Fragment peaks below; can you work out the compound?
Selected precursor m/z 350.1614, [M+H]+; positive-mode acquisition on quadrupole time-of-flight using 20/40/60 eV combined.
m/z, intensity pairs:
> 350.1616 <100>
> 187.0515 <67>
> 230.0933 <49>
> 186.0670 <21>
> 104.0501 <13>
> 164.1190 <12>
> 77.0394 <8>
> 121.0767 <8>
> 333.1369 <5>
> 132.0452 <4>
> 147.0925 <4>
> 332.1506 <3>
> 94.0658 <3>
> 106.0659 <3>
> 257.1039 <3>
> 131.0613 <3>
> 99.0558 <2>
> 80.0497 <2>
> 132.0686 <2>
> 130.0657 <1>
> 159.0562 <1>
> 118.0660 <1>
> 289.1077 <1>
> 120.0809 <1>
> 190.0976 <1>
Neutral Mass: 349.1539
Precursor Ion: C19H20N5O2+
Formula: C19H19N5O2
Rdbe: 13
Name: 1-phenyl-3-[3-(pyridin-3-yl)piperazine-1-carbonyl]-1H-pyrazol-4-ol
Smiles: O=C(c1nn(-c2ccccc2)cc1O)N1CCNC(c2cccnc2)C1
